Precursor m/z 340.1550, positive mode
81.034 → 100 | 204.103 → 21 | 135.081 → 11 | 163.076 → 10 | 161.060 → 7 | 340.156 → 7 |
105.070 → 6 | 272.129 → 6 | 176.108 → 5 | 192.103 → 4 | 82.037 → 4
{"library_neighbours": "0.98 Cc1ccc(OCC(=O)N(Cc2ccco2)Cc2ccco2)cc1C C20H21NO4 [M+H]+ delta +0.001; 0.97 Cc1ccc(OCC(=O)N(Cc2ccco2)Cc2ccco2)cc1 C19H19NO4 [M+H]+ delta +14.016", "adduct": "[M+H]+", "formula": "C20H21NO4", "smiles": "Cc1cccc(OCC(=O)N(Cc2ccco2)Cc2ccco2)c1C", "name": "2-(2,3-dimethylphenoxy)-N,N-bis[(furan-2-yl)methyl]acetamide", "instrument": "Bruker timsTOF Pro 2", "collision_energy": "stepped 20/40/60 eV", "ccs": "182.9"}
